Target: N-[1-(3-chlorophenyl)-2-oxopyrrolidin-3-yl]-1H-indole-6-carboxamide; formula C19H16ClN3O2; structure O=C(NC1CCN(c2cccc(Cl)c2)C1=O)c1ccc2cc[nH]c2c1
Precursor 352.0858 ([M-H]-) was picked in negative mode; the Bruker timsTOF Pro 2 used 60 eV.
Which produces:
```
114.0339[19]
115.0423[46]
116.0501[100]
126.0112[4]
141.0457[29]
142.0660[3]
144.0455[9]
159.0562[4]
180.0686[5]
181.0763[5]
185.0724[3]
```
CCS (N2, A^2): 194.2
